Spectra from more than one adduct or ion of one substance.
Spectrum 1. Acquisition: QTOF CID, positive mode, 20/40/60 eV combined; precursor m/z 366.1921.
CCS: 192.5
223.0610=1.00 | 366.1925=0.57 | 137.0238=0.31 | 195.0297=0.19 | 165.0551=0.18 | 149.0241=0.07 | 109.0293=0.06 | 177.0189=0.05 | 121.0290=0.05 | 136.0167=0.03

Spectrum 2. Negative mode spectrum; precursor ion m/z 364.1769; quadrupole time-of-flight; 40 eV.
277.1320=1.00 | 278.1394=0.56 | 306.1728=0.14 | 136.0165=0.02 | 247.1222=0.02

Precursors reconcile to 365.1848 from 366.1921 as [M+H]+, 365.1842 from 364.1769 as [M-H]-.
{"formula": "C19H27NO6", "fragments": "from the [M+H]+ precursor, 223.0610 C11H11O5+, 195.0297 C9H7O5+, 165.0551 C9H9O3+, 149.0241 C8H5O3+, 137.0238 C7H5O3+", "smiles": "CCOc1cc(C(=O)N2CCOCC2CC(C)C)ccc1OCC(=O)O"}
